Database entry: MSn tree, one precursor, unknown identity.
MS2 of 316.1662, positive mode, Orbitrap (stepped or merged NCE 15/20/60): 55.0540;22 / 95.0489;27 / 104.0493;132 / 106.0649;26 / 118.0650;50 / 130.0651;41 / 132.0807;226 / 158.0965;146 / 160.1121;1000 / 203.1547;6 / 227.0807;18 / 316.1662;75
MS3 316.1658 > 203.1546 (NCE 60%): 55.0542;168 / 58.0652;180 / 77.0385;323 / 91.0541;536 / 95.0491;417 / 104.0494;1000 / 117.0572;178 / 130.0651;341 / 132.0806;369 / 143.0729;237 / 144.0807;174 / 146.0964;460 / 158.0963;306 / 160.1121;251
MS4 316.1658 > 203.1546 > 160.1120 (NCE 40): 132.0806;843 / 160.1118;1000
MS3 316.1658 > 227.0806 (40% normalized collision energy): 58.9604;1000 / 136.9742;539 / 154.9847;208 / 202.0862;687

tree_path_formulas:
C17H22N3O3+ -(C4H3NO3)-> C13H19N2+ -(C2H5N)-> C11H14N+
What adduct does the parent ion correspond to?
[M+H]+
What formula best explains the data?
C17H21N3O3
Proposed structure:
CN(Cc1nc(C(=O)O)co1)C1CCCN(c2ccccc2)C1
